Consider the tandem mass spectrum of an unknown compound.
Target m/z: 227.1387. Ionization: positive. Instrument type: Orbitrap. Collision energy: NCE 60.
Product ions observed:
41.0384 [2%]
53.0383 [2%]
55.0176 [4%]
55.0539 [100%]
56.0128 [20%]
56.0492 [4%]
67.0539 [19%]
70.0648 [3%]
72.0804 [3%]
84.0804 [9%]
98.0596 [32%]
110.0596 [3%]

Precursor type [M+H]+; M(neutral) = 227.1387 - 1.0073 = 226.1314 Da.
With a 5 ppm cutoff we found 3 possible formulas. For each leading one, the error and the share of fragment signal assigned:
C9H20F2N2S -0.5 ppm, 60%
C11H18N2O3 -1.4 ppm, 100%
C6H19ClN6O +2.4 ppm, 1%
m/z 98.0596: C5H8NO+ (C11H18N2O3); unassigned (C9H20F2N2S).
The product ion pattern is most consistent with C11H18N2O3 (mass error -1.4 ppm, RDBE 4).
Annotated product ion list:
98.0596 C5H8NO+, loss of C6H11NO2
84.0804 C5H10N+, loss of C6H9NO3; tetrahydropyridinium (piperidine type)
67.0539 C5H7+, loss of C6H12N2O3
56.0492 C3H6N+, loss of C8H13NO3
56.0128 C2H2NO+, loss of C9H17NO2
55.0539 C4H7+, loss of C7H12N2O3
55.0176 C3H3O+, loss of C8H16N2O2
Note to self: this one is O=C(O)C1CCN(C(=O)N2CCCC2)CC1, C11H18N2O3.
